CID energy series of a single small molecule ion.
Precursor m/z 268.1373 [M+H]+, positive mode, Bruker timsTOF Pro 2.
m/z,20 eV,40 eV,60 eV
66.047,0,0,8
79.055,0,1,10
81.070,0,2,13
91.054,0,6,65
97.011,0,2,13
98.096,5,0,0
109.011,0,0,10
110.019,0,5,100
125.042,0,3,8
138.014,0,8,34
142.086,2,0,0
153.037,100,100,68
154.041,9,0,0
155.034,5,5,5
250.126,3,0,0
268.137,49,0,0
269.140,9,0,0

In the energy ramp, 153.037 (C8H9OS+) starts as the base peak and 110.019 (C6H6S+) ends as it.
{"fragments": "153.037 C8H9OS+, 138.014 C7H6OS+, 110.019 C6H6S+, 109.011 C6H5S+, 97.011 C5H5S+, 81.070 C6H9+, 79.055 C6H7+", "formula": "C14H21NO2S", "smiles": "N1(C(=O)c2cc(C)c(CC)s2)CCC(O)CC1C", "name": "(2S,4S)-1-(5-ethyl-4-methylthiophene-2-carbonyl)-2-methylpiperidin-4-ol"}
